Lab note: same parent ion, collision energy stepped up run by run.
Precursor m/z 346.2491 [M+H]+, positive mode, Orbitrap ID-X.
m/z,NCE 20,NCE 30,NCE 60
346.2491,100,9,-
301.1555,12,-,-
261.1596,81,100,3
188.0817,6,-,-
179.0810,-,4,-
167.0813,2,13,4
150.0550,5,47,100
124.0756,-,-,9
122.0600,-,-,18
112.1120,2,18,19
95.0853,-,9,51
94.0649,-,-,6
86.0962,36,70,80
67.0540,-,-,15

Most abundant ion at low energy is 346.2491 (C20H32N3O2+); at high energy it is 150.0550 (C8H8NO2+).
1. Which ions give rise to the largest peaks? 261.1596 C15H21N2O2+; 167.0813 C8H11N2O2+; 150.0550 C8H8NO2+; 122.0600 C7H8NO+; 112.1120 C7H14N+; 95.0853 C7H11+; 86.0962 C5H12N+; 67.0540 C5H7+
2. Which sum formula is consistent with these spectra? C20H31N3O2
3. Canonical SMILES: COc1ccc(CC(=O)NCC2(N3CCCCC3)CCCCC2)nc1
